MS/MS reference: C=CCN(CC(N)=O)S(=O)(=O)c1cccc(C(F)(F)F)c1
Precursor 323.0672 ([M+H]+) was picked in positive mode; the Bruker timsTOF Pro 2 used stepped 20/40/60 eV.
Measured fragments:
abundant (> 30 %) at m/z 145.026 / 278.046.
less abundant (5–30 %) at m/z 70.065 / 173.033 / 208.988 / 280.042.
low abundance (≤ 5 %) at m/z 68.050 / 95.030 / 97.076 / 114.079 / 323.067.
CCS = 166.4
